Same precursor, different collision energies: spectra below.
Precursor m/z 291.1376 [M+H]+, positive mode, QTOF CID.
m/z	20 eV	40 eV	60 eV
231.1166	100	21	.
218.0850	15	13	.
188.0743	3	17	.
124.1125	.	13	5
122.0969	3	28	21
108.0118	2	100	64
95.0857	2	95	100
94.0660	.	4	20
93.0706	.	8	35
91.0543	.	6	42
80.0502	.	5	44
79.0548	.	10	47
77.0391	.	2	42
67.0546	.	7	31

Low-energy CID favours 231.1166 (C10H19N2O2S+), whereas high-energy CID favours 95.0857 (C7H11+).
Formula: C12H22N2O4S
Smiles: COC(=O)C12CCCCC1CN(S(=O)(=O)N(C)C)C2
